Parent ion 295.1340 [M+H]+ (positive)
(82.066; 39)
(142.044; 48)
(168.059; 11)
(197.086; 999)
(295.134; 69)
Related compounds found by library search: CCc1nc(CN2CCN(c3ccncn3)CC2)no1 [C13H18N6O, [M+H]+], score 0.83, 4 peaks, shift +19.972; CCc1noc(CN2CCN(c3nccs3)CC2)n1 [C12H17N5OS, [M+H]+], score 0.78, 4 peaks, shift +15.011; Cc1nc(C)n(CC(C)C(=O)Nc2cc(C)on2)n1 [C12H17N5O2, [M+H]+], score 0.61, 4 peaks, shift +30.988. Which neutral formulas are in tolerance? C16H19FO4 (0.0 ppm), C12H18N6OS (+1.5 ppm), C10H20FN4O3P (+3.5 ppm), C9H16F6N4 (-4.1 ppm); 30 CHNOPSFCl formulas within 10 ppm. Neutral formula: C12H18N6OS. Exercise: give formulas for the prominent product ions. 197.086 C8H13N4S+, 142.044 C5H8N3S+, 82.066 C5H8N+. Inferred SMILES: CCc1noc(CN2CCN(c3nc(C)ns3)CC2)n1. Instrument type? Bruker timsTOF Pro 2. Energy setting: 20 eV. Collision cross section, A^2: 173.5.
